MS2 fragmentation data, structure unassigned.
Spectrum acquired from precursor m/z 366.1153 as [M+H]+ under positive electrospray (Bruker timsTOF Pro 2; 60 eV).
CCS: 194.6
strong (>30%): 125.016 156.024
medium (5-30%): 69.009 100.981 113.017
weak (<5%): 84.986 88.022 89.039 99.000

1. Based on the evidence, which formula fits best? C16H20ClN5OS
2. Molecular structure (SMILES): CCc1nnc(NC(=O)N2CCN(Cc3ccc(Cl)cc3)CC2)s1
